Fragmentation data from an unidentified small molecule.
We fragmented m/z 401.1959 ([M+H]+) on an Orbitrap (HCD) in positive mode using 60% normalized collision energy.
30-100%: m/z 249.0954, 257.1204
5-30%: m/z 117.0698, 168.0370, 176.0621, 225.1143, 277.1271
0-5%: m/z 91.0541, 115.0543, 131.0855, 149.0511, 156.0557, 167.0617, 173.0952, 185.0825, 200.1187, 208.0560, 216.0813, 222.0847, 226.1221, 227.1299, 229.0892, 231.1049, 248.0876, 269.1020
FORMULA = C22H23F3N4
SMILES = FC(F)(F)c1c(N2CCC(c3ccccc3)CC2)ccn2c(CC3CC3)nnc12
